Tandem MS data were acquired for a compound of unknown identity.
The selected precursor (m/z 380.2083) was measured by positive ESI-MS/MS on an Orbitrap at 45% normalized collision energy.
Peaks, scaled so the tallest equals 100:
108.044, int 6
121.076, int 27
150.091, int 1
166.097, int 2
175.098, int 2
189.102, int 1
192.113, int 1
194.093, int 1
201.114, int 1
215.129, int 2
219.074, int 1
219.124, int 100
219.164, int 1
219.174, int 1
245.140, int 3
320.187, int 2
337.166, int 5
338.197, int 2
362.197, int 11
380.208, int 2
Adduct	[M+H]+
Formula	C21H25N5O2
Smiles	CC(=O)c1ccc(N2CCN(C(=O)c3cc(N4CCCC4)ncn3)CC2)cc1
